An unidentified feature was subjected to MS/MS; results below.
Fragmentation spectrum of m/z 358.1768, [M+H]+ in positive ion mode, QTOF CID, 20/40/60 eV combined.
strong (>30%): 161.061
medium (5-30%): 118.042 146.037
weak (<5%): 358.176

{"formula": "C19H23N3O4", "groups": "alcohol; methoxy; tertiary amine; benzene ring; piperidine; furan", "smiles": "COc1ccc2oc(CN3CCCC(O)(Cc4nc(C)no4)C3)cc2c1"}
